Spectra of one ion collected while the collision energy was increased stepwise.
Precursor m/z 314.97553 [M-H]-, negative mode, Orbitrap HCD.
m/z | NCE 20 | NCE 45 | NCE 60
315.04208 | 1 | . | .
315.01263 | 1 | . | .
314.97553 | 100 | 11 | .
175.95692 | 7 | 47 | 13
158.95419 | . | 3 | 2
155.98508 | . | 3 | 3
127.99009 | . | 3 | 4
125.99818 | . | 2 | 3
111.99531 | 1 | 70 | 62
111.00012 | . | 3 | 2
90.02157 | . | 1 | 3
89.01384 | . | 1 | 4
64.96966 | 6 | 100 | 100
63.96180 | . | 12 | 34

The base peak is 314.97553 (C12H9Cl2N2O2S-) when the collision energy is low and 64.96966 (HO2S-) when it is high.
fragments	175.95692 C5H3ClNO2S-, 111.99531 C5H3ClN-, 64.96966 HO2S-, 63.96180 O2S-
formula	C12H10Cl2N2O2S
smiles	O=S(=O)(NCc1ccc(Cl)cc1)c1ccc(Cl)nc1
